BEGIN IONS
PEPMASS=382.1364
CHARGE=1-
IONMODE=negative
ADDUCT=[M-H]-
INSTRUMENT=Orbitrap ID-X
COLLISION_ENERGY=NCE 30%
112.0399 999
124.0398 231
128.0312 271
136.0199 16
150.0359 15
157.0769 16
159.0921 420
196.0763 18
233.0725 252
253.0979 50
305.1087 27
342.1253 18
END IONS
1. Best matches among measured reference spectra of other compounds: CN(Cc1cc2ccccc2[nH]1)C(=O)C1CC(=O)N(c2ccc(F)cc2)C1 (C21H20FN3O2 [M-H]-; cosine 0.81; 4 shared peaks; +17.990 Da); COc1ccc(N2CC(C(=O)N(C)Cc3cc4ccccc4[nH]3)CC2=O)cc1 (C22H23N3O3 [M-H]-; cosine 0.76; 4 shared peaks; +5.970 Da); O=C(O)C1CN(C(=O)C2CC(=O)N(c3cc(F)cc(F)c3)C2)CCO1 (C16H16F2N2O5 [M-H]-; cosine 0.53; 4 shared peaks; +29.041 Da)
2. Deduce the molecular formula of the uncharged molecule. C21H19F2N3O2
3. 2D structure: CN(Cc1cc2ccccc2[nH]1)C(=O)C1CC(=O)N(c2c(F)cccc2F)C1
4. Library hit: 1-(2,6-difluorophenyl)-N-[(1H-indol-2-yl)methyl]-N-methyl-5-oxopyrrolidine-3-carboxamide
